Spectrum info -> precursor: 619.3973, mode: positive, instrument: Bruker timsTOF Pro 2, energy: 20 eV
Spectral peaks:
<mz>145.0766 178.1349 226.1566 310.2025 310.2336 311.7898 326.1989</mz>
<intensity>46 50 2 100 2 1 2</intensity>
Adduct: [2M+H]+. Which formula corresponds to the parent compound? C18H23N5. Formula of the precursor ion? C36H47N10+. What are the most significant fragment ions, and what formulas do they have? 310.2025 C18H24N5+, 178.1349 C10H16N3+, 145.0766 C9H9N2+. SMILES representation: c1(C)cn2c(n1)C(CNCc1cnc3cc(C)ccn13)CCC2.
